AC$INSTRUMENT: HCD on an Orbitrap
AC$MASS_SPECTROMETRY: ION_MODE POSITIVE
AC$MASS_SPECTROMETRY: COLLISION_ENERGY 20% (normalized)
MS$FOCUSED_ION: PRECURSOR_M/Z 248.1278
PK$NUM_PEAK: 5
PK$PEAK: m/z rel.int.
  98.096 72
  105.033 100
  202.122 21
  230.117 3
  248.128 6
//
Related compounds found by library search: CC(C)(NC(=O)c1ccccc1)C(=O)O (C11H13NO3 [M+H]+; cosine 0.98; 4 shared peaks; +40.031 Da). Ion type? [M+H]+. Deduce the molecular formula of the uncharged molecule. C14H17NO3. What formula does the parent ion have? C14H18NO3+. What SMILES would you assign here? CC1(C(=O)O)CCCCN1C(=O)c1ccccc1.
